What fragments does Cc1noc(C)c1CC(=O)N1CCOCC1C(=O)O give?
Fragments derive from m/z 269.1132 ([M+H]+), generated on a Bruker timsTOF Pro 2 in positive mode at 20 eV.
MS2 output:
86.060 <29.1%>
110.060 <31.1%>
130.050 <4.1%>
132.066 <60.0%>
138.055 <7.8%>
156.066 <9.9%>
223.108 <18.5%>
269.114 <100.0%>
CCS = 159.8
